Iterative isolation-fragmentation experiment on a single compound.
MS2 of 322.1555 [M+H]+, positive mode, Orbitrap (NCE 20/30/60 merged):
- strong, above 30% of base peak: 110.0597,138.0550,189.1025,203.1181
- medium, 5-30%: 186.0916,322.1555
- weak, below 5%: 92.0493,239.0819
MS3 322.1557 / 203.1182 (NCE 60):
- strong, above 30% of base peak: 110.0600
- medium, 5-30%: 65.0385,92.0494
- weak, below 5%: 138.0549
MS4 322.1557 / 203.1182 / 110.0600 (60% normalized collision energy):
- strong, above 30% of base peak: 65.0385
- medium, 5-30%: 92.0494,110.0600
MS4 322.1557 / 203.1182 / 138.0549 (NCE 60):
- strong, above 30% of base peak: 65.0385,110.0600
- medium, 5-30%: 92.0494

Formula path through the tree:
C19H20N3O2+, minus C7H5NO gives C12H15N2O+, minus C6H7N gives C6H8NO+
Formula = C19H19N3O2
Smiles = Cc1ccc(C(=O)N2CCCCC2c2nc3ccccc3o2)nc1
